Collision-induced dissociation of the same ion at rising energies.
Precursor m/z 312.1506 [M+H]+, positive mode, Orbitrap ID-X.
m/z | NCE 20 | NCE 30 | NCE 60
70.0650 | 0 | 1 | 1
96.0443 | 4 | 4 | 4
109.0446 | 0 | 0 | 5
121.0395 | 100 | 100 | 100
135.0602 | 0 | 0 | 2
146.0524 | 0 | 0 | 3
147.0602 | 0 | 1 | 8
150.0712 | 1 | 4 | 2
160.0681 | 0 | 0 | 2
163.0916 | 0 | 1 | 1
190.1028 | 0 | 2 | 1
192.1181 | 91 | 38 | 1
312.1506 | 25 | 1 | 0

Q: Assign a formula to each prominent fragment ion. 192.1181 C12H15FN+; 121.0395 C6H5N2O+
Formula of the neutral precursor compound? C18H18FN3O
Candidate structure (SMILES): O=C(Nc1ccncc1)N1CCC(=Cc2ccccc2F)CC1
